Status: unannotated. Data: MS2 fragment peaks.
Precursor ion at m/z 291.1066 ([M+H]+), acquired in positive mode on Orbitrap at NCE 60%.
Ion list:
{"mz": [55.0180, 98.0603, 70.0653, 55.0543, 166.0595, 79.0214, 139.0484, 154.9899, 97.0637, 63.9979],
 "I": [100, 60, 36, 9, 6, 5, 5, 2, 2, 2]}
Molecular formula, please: C11H13F3N4O2. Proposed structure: O=C1CCCC(C(=O)Nc2cnn(CC(F)(F)F)c2)N1.
